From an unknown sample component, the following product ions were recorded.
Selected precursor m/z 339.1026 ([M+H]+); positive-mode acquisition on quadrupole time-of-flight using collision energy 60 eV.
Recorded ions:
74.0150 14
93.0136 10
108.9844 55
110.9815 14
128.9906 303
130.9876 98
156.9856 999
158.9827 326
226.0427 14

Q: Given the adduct [M+H]+, what is the neutral mass? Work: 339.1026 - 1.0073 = 338.0953 Da.
92 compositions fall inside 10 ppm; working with C15H16ClFN4O2 (+2.2 ppm; RDBE 9).
Fragment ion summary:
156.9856 C7H3ClFO+, loss of C8H14N4O
128.9906 C6H3ClF+, loss of C9H14N4O2
108.9844 C6H2Cl+, loss of C9H15FN4O2
Proposed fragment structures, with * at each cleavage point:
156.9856 *C(=O)c1c(F)cccc1Cl
128.9906 *c1c(F)cccc1Cl
108.9844 *c1cccc(Cl)c1*
The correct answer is 1-(2-chloro-6-fluorobenzoyl)-4-[(5-methyl-1,2,4-oxadiazol-3-yl)methyl]piperazine, C15H16ClFN4O2, SMILES Cc1nc(CN2CCN(C(=O)c3c(F)cccc3Cl)CC2)no1.
